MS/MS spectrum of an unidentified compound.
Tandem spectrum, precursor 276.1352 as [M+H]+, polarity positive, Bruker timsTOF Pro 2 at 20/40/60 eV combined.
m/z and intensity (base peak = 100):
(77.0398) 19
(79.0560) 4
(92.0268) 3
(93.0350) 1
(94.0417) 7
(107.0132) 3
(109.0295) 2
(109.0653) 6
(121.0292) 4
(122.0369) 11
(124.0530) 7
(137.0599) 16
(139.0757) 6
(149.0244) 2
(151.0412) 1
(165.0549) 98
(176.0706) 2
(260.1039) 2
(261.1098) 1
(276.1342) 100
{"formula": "C14H17N3O3", "smiles": "CCn1cc(NC(=O)c2ccc(OC)c(OC)c2)cn1"}
